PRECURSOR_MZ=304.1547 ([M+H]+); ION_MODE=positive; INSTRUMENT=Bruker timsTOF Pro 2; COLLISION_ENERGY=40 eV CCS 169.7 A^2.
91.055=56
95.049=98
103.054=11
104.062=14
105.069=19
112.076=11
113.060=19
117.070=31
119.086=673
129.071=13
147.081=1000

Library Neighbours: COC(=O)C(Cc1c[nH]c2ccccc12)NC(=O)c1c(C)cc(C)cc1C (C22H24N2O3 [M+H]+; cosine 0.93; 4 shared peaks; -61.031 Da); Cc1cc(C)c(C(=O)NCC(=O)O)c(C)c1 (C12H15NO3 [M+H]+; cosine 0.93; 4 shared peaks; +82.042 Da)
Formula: C17H21NO4
Fragments: 147.081 C10H11O+; 119.086 C9H11+; 117.070 C9H9+; 95.049 C6H7O+; 91.055 C7H7+
Diagnostic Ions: 91.055 = benzyl/tropylium
Smiles: Cc1cc2c(cc1C)C(C(=O)NC1(CC(=O)O)CCC1)CO2
Name: 2-[1-(5,6-dimethyl-2,3-dihydro-1-benzofuran-3-amido)cyclobutyl]acetic acid
